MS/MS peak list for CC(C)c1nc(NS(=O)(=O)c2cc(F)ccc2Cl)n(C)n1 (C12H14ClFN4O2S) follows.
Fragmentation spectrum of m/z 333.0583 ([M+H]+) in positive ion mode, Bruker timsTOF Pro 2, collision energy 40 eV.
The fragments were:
{70.065: 40 / 112.087: 103 C5H10N3+ / 125.083: 183 C5H9N4+ / 139.098: 999 C6H11N4+ / 140.106: 734}
Ion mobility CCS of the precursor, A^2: 168.6
